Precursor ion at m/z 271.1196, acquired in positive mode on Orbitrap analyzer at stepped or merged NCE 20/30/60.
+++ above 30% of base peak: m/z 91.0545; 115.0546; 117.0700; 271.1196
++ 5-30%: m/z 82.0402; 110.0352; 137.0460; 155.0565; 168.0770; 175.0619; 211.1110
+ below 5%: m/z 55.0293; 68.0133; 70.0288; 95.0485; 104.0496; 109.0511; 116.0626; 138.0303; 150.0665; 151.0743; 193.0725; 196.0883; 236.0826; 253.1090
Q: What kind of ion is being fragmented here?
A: [M+H]+
Q: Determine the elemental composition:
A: C14H14N4O2
Q: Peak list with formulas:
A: 117.0700 C9H9+; 115.0546 C9H7+; 91.0545 C7H7+
Q: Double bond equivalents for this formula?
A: 10
Q: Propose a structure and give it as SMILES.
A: C1(Nc2ncc(C(=O)NO)cn2)(c2ccccc2)CC1
